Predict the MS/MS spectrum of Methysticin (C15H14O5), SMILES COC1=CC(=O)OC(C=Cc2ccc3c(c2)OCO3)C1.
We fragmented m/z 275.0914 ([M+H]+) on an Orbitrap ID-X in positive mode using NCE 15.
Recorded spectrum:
109.0648 | 5% <C7H9O+>
159.0440 | 100% <C10H7O2+>
229.0861 | 4% <C14H13O3+>
243.0654 | 8% <C14H11O4+>
257.0808 | 6% <C15H13O4+>
275.0917 | 5% <C15H15O5+>
